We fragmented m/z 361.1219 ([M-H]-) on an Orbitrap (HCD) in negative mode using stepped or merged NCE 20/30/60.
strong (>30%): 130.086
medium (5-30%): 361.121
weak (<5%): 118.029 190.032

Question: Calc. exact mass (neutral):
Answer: 362.1300
Question: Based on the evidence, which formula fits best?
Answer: C18H22N2O4S
Question: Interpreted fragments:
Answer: 130.086 C6H12NO2-
Question: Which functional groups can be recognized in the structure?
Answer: carboxylic acid; amide; methoxy; benzene ring; thiazole
Question: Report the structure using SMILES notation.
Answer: COc1ccccc1-c1nc(CC(=O)NC(CC(C)C)C(=O)O)cs1
